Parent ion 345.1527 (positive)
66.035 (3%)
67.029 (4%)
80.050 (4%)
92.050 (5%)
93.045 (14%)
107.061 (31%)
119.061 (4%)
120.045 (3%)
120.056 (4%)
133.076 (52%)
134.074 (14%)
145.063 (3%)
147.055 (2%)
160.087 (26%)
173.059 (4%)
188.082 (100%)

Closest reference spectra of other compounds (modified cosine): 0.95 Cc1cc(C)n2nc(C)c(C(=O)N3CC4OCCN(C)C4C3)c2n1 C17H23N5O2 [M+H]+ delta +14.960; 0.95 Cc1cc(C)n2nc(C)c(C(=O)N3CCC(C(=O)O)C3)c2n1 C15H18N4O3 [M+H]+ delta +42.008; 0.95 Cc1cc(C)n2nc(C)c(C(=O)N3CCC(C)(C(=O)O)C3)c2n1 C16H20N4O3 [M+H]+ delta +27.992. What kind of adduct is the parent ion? [M+H]+. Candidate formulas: C20H22ClFN2 (-0.4 ppm), C18H18F2N4O (+1.6 ppm), C12H29ClN4OS2 (-5.0 ppm), C17H22F2O5 (+5.5 ppm), C15H28ClF2O2P (-8.5 ppm); 66 CHNOPSFCl formulas within 10 ppm. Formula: C18H18F2N4O. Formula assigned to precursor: C18H19F2N4O+. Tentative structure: Cc1cc(C)n2nc(C)c(C(=O)N(C)Cc3ccc(F)c(F)c3)c2n1. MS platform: Bruker timsTOF Pro 2. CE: 60 eV. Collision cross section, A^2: 178.4.
